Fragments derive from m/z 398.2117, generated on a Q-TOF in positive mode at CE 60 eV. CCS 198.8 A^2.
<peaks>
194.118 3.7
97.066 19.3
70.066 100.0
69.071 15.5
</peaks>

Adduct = [M+H]+
Neutral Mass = 397.2035
Formula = C19H31N3O4S
Smiles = O=C(C1CCCN1C(=O)C1CCCC1)N1CC(S(=O)(=O)NC2CCCC2)C1
